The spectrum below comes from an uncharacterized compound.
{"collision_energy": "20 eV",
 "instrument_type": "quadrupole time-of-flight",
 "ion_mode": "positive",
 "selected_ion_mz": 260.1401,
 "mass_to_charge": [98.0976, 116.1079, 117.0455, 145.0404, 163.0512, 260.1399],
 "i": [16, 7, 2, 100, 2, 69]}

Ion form [M+H]+; neutral M computed as 260.1401 - 1.0073 = 259.1328.
A 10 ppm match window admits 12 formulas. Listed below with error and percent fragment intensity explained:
C14H17N3O2 +2.9 ppm, 100%
C12H22NO3P -3.5 ppm, 100%
C13H22ClNO2 -4.2 ppm, 100%
C9H18ClN7 +6.2 ppm, 99%
Fragment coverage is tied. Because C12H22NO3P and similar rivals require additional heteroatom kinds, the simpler C14H17N3O2 is chosen (+2.9 ppm; RDBE 8).
Diagnostic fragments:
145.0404 C8H5N2O+, loss of C6H13NO
116.1079 C6H14NO+, loss of C8H4N2O
98.0976 C6H12N+, loss of C8H6N2O2
Observed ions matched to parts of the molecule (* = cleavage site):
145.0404 *C(=O)c1cc2cccnc2[nH]1
116.1079 *N1CCCC(O)C1C
98.0976 *C1CCCN(*)C1C
Our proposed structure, CC1C(O)CCCN1C(=O)c1cc2cccnc2[nH]1, matches the formula C14H17N3O2.
